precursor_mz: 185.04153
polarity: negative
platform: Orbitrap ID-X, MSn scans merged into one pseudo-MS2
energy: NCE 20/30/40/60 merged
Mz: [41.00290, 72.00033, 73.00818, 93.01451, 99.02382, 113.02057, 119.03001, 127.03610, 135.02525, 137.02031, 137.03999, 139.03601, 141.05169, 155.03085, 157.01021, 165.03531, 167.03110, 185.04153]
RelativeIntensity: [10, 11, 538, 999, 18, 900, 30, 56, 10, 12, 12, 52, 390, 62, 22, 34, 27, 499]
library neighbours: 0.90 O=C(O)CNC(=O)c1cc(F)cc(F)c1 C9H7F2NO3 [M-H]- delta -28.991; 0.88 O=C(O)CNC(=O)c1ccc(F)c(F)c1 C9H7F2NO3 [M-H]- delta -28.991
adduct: [M-H]-
neutral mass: 186.0492
formula: C9H8F2O2
fragments: 141.05169 C8H7F2-; 127.03610 C7H5F2-; 113.02057 C6H3F2-; 93.01451 C6H2F-; 73.00818 C6H-
smiles: O=C(O)CCc1ccc(F)c(F)c1
name: 3,4-Difluorohydrocinnamic acid
